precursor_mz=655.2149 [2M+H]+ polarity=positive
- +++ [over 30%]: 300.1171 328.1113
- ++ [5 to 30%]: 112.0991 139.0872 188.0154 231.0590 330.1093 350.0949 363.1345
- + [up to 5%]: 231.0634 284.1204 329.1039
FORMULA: C17H17N3O2S
PRECURSOR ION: C34H35N6O4S2+
GROUPS: amide; lactam; benzene ring; piperazine; thiazole
SMILES: O=C(c1nc(-c2ccccc2)cs1)N1CCN(C2CC2)C(=O)C1
NAME: 1-cyclopropyl-4-(4-phenyl-1,3-thiazole-2-carbonyl)piperazin-2-one
INSTRUMENT: Bruker timsTOF Pro 2
COLLISION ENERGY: stepped 20/40/60 eV
CCS: 242.5
